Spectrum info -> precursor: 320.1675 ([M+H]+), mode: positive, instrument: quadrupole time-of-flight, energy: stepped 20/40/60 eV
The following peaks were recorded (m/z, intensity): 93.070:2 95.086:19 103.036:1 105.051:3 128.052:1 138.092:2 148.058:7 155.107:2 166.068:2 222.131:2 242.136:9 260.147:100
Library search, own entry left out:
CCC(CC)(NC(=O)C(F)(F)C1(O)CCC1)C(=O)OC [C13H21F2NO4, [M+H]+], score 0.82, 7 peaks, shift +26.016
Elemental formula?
C15H23F2NO4
Identify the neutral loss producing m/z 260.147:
C2H4O2
Write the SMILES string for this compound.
COC(=O)C1(NC(=O)C(F)(F)C2(O)CCC2)CCCCCC1
